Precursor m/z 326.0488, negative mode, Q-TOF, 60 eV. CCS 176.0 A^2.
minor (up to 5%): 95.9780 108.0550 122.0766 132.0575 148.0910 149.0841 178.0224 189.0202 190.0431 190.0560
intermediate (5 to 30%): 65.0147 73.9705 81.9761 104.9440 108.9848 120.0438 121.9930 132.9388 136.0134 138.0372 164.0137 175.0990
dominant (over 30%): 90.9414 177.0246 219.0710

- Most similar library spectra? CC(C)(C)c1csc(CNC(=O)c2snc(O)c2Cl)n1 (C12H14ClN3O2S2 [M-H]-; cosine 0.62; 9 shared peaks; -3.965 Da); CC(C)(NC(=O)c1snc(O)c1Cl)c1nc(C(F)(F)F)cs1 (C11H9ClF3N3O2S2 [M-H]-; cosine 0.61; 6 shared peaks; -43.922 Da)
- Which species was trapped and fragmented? [M-H]-
- Give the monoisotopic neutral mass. 327.0557
- State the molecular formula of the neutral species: C12H14ClN5O2S
- Write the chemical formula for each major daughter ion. 175.0990 C9H11N4-; 132.9388 C3ClNOS-; 132.0575 C7H6N3-; 108.0550 C5H6N3-; 104.9440 C2ClNS-; 81.9761 C3NS-; 65.0147 C3HN2-
- Functional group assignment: amide; aryl chloride
- Annotated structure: O=C(NCc1nnc2n1CCCCC2)c1snc(O)c1Cl
